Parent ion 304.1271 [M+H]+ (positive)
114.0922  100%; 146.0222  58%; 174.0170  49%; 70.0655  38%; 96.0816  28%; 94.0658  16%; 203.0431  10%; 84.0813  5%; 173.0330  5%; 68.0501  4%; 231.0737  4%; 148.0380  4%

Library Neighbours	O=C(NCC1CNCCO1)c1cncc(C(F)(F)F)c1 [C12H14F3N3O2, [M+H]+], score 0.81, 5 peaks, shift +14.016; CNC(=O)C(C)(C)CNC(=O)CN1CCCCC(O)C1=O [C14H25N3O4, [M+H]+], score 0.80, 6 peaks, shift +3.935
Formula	C13H16F3N3O2
Smiles	O=C(NCC1CNCCCO1)c1ncccc1C(F)(F)F
Name	N-[(1,4-oxazepan-2-yl)methyl]-3-(trifluoromethyl)pyridine-2-carboxamide
Instrument	Bruker timsTOF Pro 2
Collision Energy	40 eV
Ccs	161.0
